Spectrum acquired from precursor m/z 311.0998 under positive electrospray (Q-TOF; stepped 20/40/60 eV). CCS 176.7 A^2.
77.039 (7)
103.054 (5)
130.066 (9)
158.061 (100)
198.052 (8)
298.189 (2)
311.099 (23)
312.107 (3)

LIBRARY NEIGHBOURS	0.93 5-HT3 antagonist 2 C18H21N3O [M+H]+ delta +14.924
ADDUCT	[M+Na]+
FORMULA	C15H16N2O4
PRECURSOR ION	C15H16N2NaO4+
FRAGMENTS	158.061 C10H8NO+; 130.066 C9H8N+; 77.039 C6H5+
SMILES	Cn1cc(C(=O)N2CCOCC2C(=O)O)c2ccccc21
NAME	4-(1-methyl-1H-indole-3-carbonyl)morpholine-3-carboxylic acid
